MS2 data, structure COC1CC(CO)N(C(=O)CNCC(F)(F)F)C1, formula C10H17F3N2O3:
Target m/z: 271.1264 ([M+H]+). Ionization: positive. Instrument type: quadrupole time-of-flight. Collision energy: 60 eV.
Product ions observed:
80.050;94
82.066;161 = C5H8N+
92.032;999 = C3H4F2N+
100.076;55 = C5H10NO+
112.038;641 = C3H5F3N+
Ion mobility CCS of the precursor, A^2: 153.5
